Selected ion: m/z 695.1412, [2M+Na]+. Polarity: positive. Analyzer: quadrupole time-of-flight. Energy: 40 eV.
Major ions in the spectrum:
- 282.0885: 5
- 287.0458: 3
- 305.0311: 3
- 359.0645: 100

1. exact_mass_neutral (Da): 336.0755
2. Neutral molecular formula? C13H15F3N2O3S
